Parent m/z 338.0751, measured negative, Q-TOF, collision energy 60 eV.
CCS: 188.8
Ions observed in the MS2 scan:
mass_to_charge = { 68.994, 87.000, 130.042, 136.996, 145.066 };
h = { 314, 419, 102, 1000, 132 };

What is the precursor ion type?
[M-H]-
Candidate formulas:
C15H12F3N3O3 (-2.1 ppm), C14H20Cl2FNO3 (+5.7 ppm), C12H22Cl2F3NS (+6.4 ppm); 89 CHNOPSFCl formulas within 10 ppm
Which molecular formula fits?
C15H12F3N3O3
Rings/DBs:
10
Q: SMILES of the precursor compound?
CCc1ccc2occ(C(=O)NCc3noc(C(F)(F)F)n3)c2c1
